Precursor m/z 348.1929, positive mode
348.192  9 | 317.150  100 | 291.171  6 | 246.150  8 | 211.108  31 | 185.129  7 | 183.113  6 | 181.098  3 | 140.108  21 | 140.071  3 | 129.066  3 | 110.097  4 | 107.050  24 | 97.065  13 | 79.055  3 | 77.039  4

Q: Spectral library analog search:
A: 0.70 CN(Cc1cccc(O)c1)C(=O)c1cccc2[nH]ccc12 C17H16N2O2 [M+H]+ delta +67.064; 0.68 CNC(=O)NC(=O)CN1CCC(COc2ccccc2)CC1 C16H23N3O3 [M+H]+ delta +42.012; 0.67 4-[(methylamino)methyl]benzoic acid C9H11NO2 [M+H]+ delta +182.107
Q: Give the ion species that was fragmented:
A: [M+H]+
Q: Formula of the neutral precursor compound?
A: C18H25N3O4
Q: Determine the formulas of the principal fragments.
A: 317.150 C17H21N2O4+; 211.108 C10H15N2O3+; 107.050 C7H7O+
Q: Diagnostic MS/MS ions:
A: 77.039 = phenyl
Q: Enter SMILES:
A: CNC(=O)NC(=O)C(C)N1Cc2ccccc2OC2(CCOCC2)C1
Q: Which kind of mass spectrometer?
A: Bruker timsTOF Pro 2
Q: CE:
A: stepped 20/40/60 eV
